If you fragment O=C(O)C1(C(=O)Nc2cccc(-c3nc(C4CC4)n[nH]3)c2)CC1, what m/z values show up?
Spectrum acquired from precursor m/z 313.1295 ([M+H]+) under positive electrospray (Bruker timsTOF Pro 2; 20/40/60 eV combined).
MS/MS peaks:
201.1138	100	C11H13N4+
313.1300	67	C16H17N4O3+
269.1400	58	C15H17N4O+
295.1193	20	C16H15N4O2+
227.0931	14	C12H11N4O+
113.0238	9	C5H5O3+
95.0132	7	C5H3O2+
184.0872	7	C11H10N3+
119.0608	7
199.0980	5	C11H11N4+
145.0400	4
83.0609	3
254.1161	3
225.1135	3	C13H13N4+
253.1091	3	C14H13N4O+
241.1453	3	C14H17N4+
Ion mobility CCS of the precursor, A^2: 181.5
